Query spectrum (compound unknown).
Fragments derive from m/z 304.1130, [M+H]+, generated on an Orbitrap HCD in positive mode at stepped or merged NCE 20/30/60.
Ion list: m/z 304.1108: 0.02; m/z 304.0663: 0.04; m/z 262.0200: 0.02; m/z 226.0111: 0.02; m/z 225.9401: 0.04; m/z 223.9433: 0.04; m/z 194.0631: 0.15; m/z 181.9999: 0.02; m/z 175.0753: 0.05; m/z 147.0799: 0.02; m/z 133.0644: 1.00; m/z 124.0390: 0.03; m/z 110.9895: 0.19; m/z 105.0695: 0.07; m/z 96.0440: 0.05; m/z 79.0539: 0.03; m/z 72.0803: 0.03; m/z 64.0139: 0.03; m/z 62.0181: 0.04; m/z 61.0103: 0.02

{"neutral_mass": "303.1071", "fragments": "175.0753 C11H11O2+; 133.0644 C9H9O+; 105.0695 C8H9+", "formula": "C17H15F2NO2", "rdbe": "10", "smiles": "O=C(CCc1ccc2c(c1)CCO2)Nc1cc(F)ccc1F"}
